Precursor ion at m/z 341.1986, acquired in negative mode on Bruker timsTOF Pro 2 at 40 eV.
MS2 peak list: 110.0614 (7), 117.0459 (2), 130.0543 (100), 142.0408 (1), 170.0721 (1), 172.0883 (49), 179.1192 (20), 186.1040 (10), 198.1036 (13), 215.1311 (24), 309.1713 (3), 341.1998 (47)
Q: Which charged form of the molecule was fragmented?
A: [M-H]-
Q: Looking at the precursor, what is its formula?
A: C19H25N4O2-
Q: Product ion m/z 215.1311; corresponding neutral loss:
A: C7H10O2
Q: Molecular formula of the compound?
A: C19H26N4O2
Q: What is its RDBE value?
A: 9
Q: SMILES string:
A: COCCC1(C(=O)N2CCN(Cc3nc4ccccc4[nH]3)CC2)CC1
